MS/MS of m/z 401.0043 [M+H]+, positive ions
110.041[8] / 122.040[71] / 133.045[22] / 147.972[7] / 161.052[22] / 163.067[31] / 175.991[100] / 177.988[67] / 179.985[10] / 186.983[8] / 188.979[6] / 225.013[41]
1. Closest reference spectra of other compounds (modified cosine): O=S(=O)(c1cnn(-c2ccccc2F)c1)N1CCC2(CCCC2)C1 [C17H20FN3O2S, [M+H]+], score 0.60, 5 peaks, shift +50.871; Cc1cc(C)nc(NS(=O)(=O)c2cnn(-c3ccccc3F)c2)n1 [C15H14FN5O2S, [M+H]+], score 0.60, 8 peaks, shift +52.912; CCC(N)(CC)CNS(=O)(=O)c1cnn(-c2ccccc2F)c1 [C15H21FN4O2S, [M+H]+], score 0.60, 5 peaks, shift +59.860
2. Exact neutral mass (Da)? 399.9964
3. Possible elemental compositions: C17H12F3O2PS2 (+0.5 ppm), C15H11Cl2FN4O2S (+1.6 ppm), C21H2F6O2 (+2.8 ppm), C10H13ClF4N2O4S2 (+7.2 ppm), C16H14FO5PS2 (-8.5 ppm); 249 CHNOPSFCl formulas within 10 ppm
4. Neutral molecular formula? C15H11Cl2FN4O2S
5. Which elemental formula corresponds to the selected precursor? C15H12Cl2FN4O2S+
6. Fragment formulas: 163.067 C9H8FN2+, 161.052 C9H6FN2+
7. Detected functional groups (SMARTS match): sulfonamide, benzene ring, pyridine, pyrazole, aryl fluoride, aryl chloride
8. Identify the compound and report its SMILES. Cc1nc(NS(=O)(=O)c2cnn(-c3ccccc3F)c2)c(Cl)cc1Cl
9. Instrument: Bruker timsTOF Pro 2
10. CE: 40 eV
11. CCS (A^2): 186.7
